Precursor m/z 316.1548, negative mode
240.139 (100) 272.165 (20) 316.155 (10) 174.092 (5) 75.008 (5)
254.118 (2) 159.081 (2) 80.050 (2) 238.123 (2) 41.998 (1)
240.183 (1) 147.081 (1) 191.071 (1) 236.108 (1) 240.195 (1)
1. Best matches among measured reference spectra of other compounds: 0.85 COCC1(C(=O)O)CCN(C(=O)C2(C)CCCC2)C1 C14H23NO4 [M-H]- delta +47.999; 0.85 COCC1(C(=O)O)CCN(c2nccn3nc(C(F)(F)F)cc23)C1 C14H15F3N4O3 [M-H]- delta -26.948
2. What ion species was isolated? [M-H]-
3. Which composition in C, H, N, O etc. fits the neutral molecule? C18H23NO4
4. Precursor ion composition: C18H22NO4-
5. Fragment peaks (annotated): 272.165 C17H22NO2-; 240.139 C16H18NO-; 174.092 C11H12NO-
6. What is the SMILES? COCC1(C(=O)O)CCN(C(=O)c2ccc3c(c2)CCCC3)C1
7. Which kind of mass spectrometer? Orbitrap ID-X
8. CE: NCE 30%
